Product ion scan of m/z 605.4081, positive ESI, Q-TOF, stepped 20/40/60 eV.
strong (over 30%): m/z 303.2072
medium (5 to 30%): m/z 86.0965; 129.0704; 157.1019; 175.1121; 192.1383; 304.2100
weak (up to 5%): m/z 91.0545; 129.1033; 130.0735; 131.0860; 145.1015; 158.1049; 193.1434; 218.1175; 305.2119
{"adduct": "[2M+H]+", "formula": "C18H26N2O2", "fragments": "303.2072 C18H27N2O2+; 192.1383 C12H18NO+; 175.1121 C12H15O+; 157.1019 C12H13+; 131.0860 C10H11+; 129.0704 C10H9+; 91.0545 C7H7+; 86.0965 C5H12N+", "smiles": "c1ccccc1C1(CNC(=O)NCC2CCC2)CCOCC1"}
